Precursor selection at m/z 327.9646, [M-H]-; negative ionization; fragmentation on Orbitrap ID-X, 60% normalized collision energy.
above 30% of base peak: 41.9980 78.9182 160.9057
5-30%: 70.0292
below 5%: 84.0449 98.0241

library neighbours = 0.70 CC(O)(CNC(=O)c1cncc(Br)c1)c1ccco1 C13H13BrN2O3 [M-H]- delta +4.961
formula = C12H12BrNO3S
precursor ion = C12H11BrNO3S-
fragments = 98.0241 C4H4NO2-, 78.9182 Br-, 70.0292 C3H4NO-, 41.9980 CNO-
groups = amide, alcohol, furan, thiophene, aryl bromide
smiles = CC(O)(CNC(=O)c1cc(Br)cs1)c1ccco1
